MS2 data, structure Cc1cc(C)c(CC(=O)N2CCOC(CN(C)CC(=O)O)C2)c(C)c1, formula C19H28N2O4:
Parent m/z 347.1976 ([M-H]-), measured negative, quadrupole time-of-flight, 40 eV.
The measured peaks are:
[88.0398, 6; 133.1016, 5; 159.0810, 6; 187.1091, 100]
